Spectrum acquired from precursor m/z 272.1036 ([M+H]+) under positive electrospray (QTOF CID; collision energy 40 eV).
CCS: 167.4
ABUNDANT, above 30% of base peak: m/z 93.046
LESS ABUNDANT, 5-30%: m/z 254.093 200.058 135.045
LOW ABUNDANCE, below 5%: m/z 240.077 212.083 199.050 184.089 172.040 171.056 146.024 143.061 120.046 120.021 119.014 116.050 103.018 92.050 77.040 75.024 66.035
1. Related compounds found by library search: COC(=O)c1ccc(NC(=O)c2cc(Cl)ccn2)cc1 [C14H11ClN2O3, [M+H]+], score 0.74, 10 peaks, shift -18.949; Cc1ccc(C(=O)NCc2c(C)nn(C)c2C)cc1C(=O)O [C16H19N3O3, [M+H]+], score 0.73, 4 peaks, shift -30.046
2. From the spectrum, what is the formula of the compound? C14H13N3O3
3. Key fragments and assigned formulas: 254.093 C14H12N3O2+, 135.045 C8H7O2+, 93.046 C5H5N2+
4. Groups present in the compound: ester, amide, methoxy, benzene ring, pyrimidine
5. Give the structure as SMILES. O=C(OC)c1cccc(NC(=O)c2ccnc(C)n2)c1
6. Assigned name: methyl 3-(2-methylpyrimidine-4-amido)benzoate
